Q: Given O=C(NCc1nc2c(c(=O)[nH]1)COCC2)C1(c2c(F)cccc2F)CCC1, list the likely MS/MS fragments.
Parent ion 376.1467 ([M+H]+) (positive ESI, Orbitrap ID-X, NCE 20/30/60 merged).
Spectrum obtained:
127.0351  100 C7H5F2+; 139.0353  5 C8H5F2+; 147.0603  4 C10H8F+; 167.0667  94 C10H9F2+; 182.0925  7 C8H12N3O2+; 192.0768  4 C9H10N3O2+; 376.1467  20 C19H20F2N3O3+.
